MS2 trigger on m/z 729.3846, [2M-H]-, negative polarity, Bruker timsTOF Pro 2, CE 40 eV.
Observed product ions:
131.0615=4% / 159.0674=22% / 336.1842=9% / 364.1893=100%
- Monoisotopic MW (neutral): 365.1964
- Elemental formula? C19H23N7O
- Assign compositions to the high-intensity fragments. 364.1893 C19H22N7O-, 159.0674 C8H7N4-, 131.0615 C8H7N2-
- Identify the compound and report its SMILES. Cn1nc(C2CCCCC2)cc1NC(=O)Cc1ccc(-n2cnnn2)cc1
